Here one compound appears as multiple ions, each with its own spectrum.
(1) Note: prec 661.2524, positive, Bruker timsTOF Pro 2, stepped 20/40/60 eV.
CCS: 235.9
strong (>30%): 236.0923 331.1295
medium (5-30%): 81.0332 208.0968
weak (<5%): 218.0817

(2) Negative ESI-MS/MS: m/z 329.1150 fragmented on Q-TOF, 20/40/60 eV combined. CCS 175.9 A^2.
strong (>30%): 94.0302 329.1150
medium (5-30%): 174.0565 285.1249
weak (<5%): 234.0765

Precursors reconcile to 330.1226 from 661.2524 as [2M+H]+, 330.1223 from 329.1150 as [M-H]-.
Which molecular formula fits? C17H18N2O5
Which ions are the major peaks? from the [2M+H]+ precursor, 331.1295 C17H19N2O5+, 236.0923 C12H14NO4+, 208.0968 C11H14NO3+, 81.0332 C5H5O+
Translate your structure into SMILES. c1cc(C(=O)N2CCCC(C(=O)O)C2)oc1Cn1ccccc1=O
